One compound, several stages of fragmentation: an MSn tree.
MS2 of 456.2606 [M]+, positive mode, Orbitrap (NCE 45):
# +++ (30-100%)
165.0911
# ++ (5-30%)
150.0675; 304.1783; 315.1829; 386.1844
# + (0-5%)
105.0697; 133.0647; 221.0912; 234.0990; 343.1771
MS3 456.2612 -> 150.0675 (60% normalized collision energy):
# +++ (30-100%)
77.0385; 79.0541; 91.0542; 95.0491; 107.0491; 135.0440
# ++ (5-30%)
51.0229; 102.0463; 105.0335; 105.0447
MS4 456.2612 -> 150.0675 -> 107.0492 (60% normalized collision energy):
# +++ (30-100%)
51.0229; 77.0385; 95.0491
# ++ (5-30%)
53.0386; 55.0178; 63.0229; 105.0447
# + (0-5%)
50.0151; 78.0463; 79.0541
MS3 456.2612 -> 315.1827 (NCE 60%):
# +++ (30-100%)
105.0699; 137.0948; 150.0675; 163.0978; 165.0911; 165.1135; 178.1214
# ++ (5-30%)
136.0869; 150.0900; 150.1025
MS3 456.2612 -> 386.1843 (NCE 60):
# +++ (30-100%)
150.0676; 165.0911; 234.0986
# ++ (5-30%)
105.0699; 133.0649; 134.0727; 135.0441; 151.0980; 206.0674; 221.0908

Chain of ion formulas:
C24H34N5O4+ -(C15H24N5O2)-> C9H10O2+ -(C2H3O)-> C7H7O+
C24H34N5O4+ -(C7H11NO2)-> C17H23N4O2+
C24H34N5O4+ -(C5H10)-> C19H24N5O4+
Formula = C24H34N5O4+
Smiles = COc1ccc(CC[N+]2=C3N=C4C(C(=O)N(CCC(C)C)C(=O)N4C)N3CCC2)cc1OC
